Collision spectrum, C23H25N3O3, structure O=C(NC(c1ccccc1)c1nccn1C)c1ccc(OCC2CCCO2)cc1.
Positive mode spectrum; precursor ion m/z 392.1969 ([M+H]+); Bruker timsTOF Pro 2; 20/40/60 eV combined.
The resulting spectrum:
392.1972=23.0 [C23H26N3O3+] 205.0868=4.5 [C12H13O3+] 171.0923=100.0 [C11H11N2+] 170.0846=6.6 [C11H10N2+] 130.0660=10.0 [C9H8N+] 121.0292=8.6 [C7H5O2+] 103.0550=3.0 [C8H7+]
Collision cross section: 205.9
